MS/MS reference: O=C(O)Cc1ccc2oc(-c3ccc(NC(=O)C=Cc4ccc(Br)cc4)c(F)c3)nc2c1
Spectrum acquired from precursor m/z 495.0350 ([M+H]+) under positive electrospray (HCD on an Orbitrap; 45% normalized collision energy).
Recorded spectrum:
{"peaks": [[119.0848, 6], [208.9596, 23], [287.0831, 100], [288.0670, 5]]}
